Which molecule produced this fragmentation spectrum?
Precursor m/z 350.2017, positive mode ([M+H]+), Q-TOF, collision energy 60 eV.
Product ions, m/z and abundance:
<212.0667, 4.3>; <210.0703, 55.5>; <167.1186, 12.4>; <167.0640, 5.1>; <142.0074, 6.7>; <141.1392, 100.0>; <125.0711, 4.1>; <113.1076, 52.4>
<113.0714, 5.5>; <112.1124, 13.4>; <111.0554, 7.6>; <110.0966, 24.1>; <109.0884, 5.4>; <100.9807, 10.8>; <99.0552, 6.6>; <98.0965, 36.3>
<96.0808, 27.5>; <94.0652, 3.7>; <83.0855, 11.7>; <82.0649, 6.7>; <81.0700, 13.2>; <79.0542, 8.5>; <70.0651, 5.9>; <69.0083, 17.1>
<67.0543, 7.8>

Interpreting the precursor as [M+H]+ gives M = 350.2017 - 1.0073, i.e. 349.1944 Da.
Candidate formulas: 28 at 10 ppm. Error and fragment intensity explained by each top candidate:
C17H27N5OS +2.3 ppm, 100%
C15H32N3O2PS -2.5 ppm, 88%
C16H29ClFN3O2 +3.4 ppm, 99%
C15H29FN3O3P +3.9 ppm, 97%
Assigned: C17H27N5OS; ppm error +2.3; rings + double bonds 7.
Peak-by-peak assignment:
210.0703 C9H12N3OS+, loss of C8H16N2
141.1392 C8H17N2+, loss of C9H11N3OS
113.1076 C6H13N2+, loss of C11H15N3OS
112.1124 C7H14N+, loss of C10H14N4OS
110.0966 C7H12N+, loss of C10H16N4OS
98.0965 C6H12N+, loss of C11H16N4OS
96.0808 C6H10N+, loss of C11H18N4OS
81.0700 C6H9+, loss of C11H19N5OS
69.0083 C2HN2O+, loss of C15H27N3S
Suggested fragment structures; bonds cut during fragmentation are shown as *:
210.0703 *C(=O)Nc1nnc(CC2CCCC2)s1
141.1392 *N1CCC2CCC(C1)N2C
81.0700 *CC1CCCC1
This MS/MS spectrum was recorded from CN1C2CCC1CN(C(=O)Nc1nnc(CC3CCCC3)s1)CC2, which has the formula C17H27N5OS.
